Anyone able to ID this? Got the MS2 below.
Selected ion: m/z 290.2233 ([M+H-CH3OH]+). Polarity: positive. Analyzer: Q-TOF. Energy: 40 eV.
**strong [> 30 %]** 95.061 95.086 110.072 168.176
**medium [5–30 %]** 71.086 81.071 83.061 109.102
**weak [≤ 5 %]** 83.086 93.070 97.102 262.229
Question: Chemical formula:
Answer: C18H31N3O2
Question: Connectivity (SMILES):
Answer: CCC(C)(C)C1CCC(NC(=O)C(OC)c2cnn(C)c2)CC1
